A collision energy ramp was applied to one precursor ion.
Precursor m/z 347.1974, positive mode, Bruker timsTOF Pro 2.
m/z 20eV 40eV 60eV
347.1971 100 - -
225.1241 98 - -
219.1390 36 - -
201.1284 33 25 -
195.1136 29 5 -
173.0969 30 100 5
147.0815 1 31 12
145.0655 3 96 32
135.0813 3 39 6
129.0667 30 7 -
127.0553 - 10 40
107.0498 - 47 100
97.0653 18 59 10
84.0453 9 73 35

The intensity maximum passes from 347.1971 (C19H27N2O4+) at low energy to 107.0498 (C7H7O+) at high energy.
How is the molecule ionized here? [M+H]+. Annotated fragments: 225.1241 C11H17N2O3+, 219.1390 C14H19O2+, 201.1284 C14H17O+, 195.1136 C10H15N2O2+, 173.0969 C12H13O+, 147.0815 C10H11O+, 145.0655 C10H9O+, 135.0813 C9H11O+. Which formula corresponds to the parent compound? C19H26N2O4. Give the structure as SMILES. CCOc1ccc(C2(CNC(=O)C3CCC(=O)N3)CCOCC2)cc1.
